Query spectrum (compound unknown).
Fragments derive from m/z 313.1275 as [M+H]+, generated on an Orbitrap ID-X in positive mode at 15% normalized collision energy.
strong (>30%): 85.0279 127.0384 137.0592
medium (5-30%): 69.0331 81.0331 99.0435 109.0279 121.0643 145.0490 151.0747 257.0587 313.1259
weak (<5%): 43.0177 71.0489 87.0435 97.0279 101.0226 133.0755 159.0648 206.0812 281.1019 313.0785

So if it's [M+H]+, the molecule itself is 313.1275 - 1.0073 = 312.1202 Da.
Within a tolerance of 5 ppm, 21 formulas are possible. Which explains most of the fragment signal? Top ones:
C15H20O7 -2.2 ppm, 95%
C16H21FO3S +2.2 ppm, 84%
C10H17N8O2P -3.2 ppm, 73%
m/z 159.0648: C7H11O4+ (C15H20O7); unassigned (C16H21FO3S).
Taking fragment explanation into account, C15H20O7 ranks highest (-2.2 ppm; RDBE 6).
Identify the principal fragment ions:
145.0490 C6H9O4+, loss of C9H12O3
137.0592 C8H9O2+, loss of C7H12O5
127.0384 C6H7O3+, loss of C9H14O4
121.0643 C8H9O+, loss of C7H12O6
85.0279 C4H5O2+, loss of C11H16O5
Parts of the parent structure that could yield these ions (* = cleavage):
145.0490 *C1OC(OC)C(O)C(O)C1*
121.0643 *C(*)c1ccc(OC)cc1
Compound: c1(C2OCC3OC(OC)C(O)C(O)C3O2)ccc(OC)cc1; Formula: C15H20O7
